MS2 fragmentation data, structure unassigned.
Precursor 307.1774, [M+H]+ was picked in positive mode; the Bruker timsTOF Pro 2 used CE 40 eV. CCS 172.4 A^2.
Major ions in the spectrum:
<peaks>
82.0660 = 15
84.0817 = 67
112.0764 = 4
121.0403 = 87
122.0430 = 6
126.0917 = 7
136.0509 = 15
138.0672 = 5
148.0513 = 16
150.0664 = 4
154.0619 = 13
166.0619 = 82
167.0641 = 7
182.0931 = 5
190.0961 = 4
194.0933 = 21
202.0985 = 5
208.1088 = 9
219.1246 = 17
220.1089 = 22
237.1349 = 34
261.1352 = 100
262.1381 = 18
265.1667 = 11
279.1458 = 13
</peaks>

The [M+H]+ assignment implies a neutral mass of 307.1774 - 1.0073 = 306.1701 Da.
The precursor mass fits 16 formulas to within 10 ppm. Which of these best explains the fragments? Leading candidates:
C13H27N2O4P -2.4 ppm, 80%
C14H27ClN2O3 -2.9 ppm, 79%
C15H22N4O3 +3.0 ppm, 96%
C13H24F2N4S +3.8 ppm, 72%
Result: C15H22N4O3 explains the most MS/MS signal at +3.0 ppm, RDBE 7.
Observed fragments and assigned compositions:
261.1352 C13H17N4O2+, loss of ethanol (C2H6O)
237.1349 C11H17N4O2+, loss of C4H6O
220.1089 C11H14N3O2+, loss of C4H9NO
194.0933 C9H12N3O2+, loss of C6H11NO
166.0619 C7H8N3O2+, loss of C8H15NO
121.0403 C6H5N2O+, loss of C9H18N2O2
84.0817 C5H10N+, loss of C10H13N3O3
Possible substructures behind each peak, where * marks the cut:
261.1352 *C(=O)c1cnc(NCC2CCN(C(C)=O)C2)nc1C
237.1349 *OC(=O)c1cnc(NCC2CCN(*)C2)nc1C
194.0933 *CNc1ncc(C(=O)OCC)c(C)n1
121.0403 *C(=O)c1cnc(*)nc1C
It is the C15H22N4O3 compound drawn as CCOC(=O)c1cnc(NCC2CCN(C(C)=O)C2)nc1C.
